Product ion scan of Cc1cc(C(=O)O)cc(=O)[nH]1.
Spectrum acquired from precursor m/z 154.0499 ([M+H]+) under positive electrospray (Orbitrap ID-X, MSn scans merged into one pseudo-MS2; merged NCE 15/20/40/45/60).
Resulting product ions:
strong (>30%): 154.050 [C7H8NO3+]
medium (5-30%): 43.018 108.044 [C6H6NO+] 66.034 [C4H4N+] 53.038 65.038
weak (<5%): 80.049 [C5H6N+] 136.039 [C7H6NO2+]
